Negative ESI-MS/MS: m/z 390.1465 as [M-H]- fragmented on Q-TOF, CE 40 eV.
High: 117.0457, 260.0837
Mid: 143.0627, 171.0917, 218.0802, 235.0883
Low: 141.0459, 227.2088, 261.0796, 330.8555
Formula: C22H21N3O4
Predicted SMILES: COc1ccccc1-c1nn(-c2ccccc2)cc1C(=O)N1CCC(C(=O)O)C1
